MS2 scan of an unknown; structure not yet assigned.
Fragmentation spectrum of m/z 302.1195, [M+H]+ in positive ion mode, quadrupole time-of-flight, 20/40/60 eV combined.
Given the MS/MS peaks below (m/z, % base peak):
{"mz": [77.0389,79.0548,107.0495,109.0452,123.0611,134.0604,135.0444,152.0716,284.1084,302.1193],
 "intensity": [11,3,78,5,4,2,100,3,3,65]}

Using [M+H]+, the arithmetic 302.1195 - 1.0073 gives 301.1122 Da for M.
Elemental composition C17H16FNO3 (+2.7 ppm, RDBE 10), picked from 39 formulas within 10 ppm.
Key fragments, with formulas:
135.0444 C8H7O2+, loss of C9H10FNO
123.0611 C8H8F+, loss of C9H9NO3
109.0452 C7H6F+, loss of C10H11NO3; fluorobenzyl
107.0495 C7H7O+, loss of C10H10FNO2
77.0389 C6H5+, loss of C11H12FNO3; phenyl
Putative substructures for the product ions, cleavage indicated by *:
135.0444 *Cc1ccc(C(=O)O)cc1
123.0611 *CCc1ccc(F)cc1
109.0452 *Cc1ccc(F)cc1
107.0495 *C(=O)c1ccc(*)cc1
The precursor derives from 4-{[3-(4-fluorophenyl)propanamido]methyl}benzoic acid (C17H16FNO3), SMILES c1cc(F)ccc1CCC(=O)NCc1ccc(C(=O)O)cc1.
